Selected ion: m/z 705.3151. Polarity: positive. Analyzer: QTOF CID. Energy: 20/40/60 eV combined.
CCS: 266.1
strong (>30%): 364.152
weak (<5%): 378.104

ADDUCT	[2M+Na]+
FORMULA	C20H23NO4
FRAGMENTS	364.152 C20H23NNaO4+
